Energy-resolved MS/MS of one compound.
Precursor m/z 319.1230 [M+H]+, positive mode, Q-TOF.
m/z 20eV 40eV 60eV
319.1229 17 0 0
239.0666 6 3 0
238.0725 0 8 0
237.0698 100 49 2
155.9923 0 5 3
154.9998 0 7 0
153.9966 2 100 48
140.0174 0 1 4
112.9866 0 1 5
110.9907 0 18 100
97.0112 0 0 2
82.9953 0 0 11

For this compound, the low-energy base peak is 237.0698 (C11H13N2O2S+) and the high-energy base peak is 110.9907 (C5H3OS+).
1. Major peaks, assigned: 237.0698 C11H13N2O2S+, 153.9966 C6H4NO2S+, 110.9907 C5H3OS+, 82.9953 C4H3S+
2. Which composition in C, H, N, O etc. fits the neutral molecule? C15H18N4O2S
3. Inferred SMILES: c1nn(CC2CCCN2C(=O)c2ccc(C(N)=O)s2)cc1C
